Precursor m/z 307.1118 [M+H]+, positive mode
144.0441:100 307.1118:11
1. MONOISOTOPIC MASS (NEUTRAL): 306.1038
2. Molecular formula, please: C15H18N2O3S
3. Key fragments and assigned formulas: 144.0441 C9H6NO+
4. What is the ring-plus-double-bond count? 8
5. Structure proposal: CS(=O)(=O)C1CCCN(C(=O)c2ccc3cc[nH]c3c2)C1
6. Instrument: Orbitrap ID-X
7. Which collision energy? NCE 15
